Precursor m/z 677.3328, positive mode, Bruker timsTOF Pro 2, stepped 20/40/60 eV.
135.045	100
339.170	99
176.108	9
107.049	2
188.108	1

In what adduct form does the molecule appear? [2M+H]+. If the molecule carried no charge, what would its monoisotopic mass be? 338.1630. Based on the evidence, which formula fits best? C20H22N2O3. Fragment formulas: 339.170 C20H23N2O3+, 176.108 C11H14NO+, 135.045 C8H7O2+. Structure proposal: Cc1c(O)cccc1C(=O)NCC1CC(=O)N(C)C1c1ccccc1.
